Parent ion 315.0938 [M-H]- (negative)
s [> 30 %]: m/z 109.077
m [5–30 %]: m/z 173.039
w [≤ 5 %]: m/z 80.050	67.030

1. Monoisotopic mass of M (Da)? 316.1005
2. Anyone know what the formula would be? C12H17FN4O3S
3. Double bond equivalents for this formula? 6
4. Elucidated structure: CC(C)n1cc(S(=O)(=O)Nc2cc(C(C)(C)F)on2)cn1
5. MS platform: Bruker timsTOF Pro 2
6. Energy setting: 40 eV
7. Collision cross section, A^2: 173.6
